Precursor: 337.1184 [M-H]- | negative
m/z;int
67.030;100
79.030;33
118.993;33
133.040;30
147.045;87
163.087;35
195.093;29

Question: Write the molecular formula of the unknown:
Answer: C19H18N2O4
Question: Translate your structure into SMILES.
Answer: O=C(CC)Nc1ccc(NC(=O)CC2OC(=O)c3ccccc32)cc1
Question: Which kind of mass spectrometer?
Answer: Orbitrap ID-X
Question: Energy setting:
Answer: NCE 60%
